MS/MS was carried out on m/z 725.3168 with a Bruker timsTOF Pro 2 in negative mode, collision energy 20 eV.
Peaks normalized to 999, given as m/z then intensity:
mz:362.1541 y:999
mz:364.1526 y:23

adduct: [2M-H]-
formula: C18H25N3O3S
